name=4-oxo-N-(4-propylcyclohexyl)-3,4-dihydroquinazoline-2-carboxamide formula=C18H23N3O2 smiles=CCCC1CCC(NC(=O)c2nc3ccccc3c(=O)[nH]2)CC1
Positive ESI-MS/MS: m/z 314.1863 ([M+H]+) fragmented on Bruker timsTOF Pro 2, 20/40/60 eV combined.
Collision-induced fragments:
M/Z                 Relative intensity  Annotation
===========================================================
69.0704             4                   C5H9+
83.0859             5                   C6H11+
90.0345             10
117.0454            8                   C7H5N2+
145.0404            100                 C8H5N2O+
173.0353            10                  C9H5N2O2+
190.0617            53                  C9H8N3O2+
314.1865            56                  C18H24N3O2+
CCS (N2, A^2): 184.3
